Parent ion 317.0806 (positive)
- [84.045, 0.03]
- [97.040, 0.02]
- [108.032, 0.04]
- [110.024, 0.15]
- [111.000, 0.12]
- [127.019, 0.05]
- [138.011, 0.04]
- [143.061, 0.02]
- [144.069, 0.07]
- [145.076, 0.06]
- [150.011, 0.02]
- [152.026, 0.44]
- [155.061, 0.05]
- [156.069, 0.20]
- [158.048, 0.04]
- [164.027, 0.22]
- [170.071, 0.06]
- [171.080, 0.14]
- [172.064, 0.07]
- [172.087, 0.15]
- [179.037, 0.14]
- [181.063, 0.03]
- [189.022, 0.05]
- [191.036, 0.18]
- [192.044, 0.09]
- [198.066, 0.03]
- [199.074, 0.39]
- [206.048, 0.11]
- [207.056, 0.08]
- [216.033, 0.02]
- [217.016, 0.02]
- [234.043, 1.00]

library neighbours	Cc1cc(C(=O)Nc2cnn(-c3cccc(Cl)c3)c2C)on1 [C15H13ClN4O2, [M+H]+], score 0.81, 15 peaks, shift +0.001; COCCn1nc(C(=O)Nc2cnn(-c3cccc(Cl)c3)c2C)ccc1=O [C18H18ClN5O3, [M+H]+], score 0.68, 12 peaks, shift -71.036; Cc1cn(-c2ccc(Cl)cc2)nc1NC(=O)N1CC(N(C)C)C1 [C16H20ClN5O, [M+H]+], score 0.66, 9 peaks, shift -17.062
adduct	[M+H]+
formula	C15H13ClN4O2
rdbe	11
smiles	Cc1cc(C(=O)Nc2cnn(-c3cccc(Cl)c3)c2C)no1
instrument	Bruker timsTOF Pro 2
collision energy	40 eV
ccs	177.8
